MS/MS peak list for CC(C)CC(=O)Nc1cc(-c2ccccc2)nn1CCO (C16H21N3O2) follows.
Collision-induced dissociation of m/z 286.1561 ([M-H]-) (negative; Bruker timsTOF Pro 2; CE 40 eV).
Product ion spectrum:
| m/z | rel. int. |
|---|---|
| 101.0610 | 49 |
| 143.0625 | 24 |
| 157.0677 | 654 |
| 158.0722 | 999 |
| 170.0723 | 128 |
| 172.0881 | 657 |
| 184.0505 | 169 |
| 184.0881 | 336 |
| 224.1185 | 43 |
| 242.1298 | 102 |
| 256.1459 | 243 |
| 268.1451 | 412 |
